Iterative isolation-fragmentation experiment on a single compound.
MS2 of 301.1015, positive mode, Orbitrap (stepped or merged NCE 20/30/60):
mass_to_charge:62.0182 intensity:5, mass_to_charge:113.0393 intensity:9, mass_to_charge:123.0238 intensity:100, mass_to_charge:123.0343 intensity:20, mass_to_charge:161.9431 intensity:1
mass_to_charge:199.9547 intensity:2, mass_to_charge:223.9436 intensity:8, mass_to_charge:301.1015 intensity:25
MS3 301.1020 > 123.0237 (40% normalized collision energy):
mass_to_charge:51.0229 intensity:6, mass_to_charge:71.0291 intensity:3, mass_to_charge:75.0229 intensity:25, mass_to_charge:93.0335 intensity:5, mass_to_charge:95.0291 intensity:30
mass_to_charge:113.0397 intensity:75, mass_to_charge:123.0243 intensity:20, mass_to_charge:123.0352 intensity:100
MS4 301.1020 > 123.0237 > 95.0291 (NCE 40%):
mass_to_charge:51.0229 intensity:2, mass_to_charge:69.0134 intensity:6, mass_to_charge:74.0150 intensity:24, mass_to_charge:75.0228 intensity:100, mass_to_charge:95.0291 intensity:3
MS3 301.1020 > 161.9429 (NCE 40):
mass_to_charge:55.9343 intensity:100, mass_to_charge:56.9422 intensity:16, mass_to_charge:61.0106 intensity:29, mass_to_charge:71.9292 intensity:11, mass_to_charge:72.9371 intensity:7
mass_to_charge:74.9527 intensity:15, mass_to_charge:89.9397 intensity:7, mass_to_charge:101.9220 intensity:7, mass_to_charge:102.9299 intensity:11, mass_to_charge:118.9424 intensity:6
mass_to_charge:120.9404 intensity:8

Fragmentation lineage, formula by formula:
C13H18FN2O3S+ -(C6H14N2O2S)-> C7H4FO+ -(CO)-> C6H4F+
1. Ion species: [M+H]+
2. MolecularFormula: C13H17FN2O3S
3. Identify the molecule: N-[1-(4-FLUOROBENZOYL)PYRROLIDIN-3-YL]ETHANE-1-SULFONAMIDE
4. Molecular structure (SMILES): CCS(=O)(=O)NC1CCN(C(=O)c2ccc(F)cc2)C1
